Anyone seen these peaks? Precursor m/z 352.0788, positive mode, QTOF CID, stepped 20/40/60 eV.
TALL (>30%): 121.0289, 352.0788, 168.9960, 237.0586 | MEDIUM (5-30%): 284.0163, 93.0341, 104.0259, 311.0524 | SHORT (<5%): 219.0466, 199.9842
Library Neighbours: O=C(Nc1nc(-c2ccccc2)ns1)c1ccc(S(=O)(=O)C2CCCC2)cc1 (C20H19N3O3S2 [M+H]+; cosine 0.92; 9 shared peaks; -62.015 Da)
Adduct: [M+H]+
Candidate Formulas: C9H16F3N3O6S (+0.9 ppm), C15H17N3O3S2 (+1.1 ppm), C18H8F3N5 (-4.7 ppm), C10H23FNO5PS2 (-6.9 ppm); 108 CHNOPSFCl formulas within 10 ppm
Formula: C15H17N3O3S2
Smiles: C1(S(=O)(=O)c2ccc(C(=O)Nc3nc(C)ns3)cc2)CCCC1
